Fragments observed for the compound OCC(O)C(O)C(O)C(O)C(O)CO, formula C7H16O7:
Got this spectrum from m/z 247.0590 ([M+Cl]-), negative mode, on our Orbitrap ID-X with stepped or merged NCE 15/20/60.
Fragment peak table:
{59.0132|0.08 [C2H3O2-] 71.0132|0.07 [C3H3O2-] 89.0237|0.02 [C3H5O3-] 101.0237|0.03 [C4H5O3-] 211.0813|1.00 [C7H15O7-] 247.0580|0.30}
